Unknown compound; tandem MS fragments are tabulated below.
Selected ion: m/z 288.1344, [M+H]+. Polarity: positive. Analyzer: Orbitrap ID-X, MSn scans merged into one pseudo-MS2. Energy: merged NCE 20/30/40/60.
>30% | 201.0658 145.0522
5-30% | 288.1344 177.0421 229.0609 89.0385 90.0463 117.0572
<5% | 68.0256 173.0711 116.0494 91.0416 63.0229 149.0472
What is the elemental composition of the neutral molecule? C15H17N3O3. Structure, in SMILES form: CC(C)NC(=O)CNC(=O)c1ccnc(-c2ccco2)c1.
